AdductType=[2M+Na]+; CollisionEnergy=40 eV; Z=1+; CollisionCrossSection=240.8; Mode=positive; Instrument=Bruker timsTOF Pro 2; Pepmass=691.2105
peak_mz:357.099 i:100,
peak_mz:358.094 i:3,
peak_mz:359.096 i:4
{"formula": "C15H18N4O3S"}
